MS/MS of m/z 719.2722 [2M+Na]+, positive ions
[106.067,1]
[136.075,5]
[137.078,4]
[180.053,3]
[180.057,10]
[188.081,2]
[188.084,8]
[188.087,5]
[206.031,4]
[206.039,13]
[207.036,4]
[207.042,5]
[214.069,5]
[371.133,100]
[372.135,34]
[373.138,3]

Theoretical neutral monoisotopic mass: 348.1420. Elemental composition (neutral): C17H21FN4OS. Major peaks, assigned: 188.084 C10H12FNNa+. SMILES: CN(C)c1nc(CNC(=O)NCC2(c3ccccc3F)CC2)cs1. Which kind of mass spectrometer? Bruker timsTOF Pro 2. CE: 60 eV. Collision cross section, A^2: 257.9.
